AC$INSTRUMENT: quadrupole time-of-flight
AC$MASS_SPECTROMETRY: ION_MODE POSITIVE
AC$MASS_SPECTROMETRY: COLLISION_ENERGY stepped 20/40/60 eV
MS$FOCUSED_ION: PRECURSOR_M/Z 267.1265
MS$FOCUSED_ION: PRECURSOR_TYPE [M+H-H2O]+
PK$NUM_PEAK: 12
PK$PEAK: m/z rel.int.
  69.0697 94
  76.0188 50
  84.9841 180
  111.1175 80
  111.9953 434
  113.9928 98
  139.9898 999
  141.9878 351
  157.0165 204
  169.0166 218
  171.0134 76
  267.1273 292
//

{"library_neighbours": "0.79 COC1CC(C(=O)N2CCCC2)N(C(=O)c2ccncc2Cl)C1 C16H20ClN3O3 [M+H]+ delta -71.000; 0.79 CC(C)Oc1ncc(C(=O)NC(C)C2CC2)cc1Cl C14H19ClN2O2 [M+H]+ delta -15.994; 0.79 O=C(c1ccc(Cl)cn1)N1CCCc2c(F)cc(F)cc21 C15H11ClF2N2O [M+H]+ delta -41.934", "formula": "C14H21ClN2O2", "smiles": "CCC(CC)(CCO)CNC(=O)c1ccncc1Cl"}
